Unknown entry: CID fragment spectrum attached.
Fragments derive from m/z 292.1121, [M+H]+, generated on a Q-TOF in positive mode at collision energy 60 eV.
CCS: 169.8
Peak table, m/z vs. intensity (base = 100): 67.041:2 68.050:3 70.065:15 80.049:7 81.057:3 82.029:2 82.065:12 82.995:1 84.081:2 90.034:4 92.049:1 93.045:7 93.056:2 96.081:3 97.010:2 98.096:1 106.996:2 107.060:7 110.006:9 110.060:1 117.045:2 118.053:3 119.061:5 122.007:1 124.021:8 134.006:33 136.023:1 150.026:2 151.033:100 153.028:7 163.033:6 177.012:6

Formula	C14H17N3O2S
Smiles	COC(=O)N1CCC(Nc2ccnc3ccsc23)CC1
